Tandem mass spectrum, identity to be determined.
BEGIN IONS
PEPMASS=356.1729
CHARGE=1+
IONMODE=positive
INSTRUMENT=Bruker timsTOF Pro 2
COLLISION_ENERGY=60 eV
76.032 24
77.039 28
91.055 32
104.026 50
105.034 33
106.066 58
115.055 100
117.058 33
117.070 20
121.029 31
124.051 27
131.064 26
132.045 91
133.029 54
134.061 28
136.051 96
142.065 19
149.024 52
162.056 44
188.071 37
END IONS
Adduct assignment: [M+H]+
Elemental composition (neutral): C18H21N5O3
Which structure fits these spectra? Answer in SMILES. CNC(=O)Cn1nc(NC(=O)c2cccc(C(=O)NC3CC3)c2)cc1C
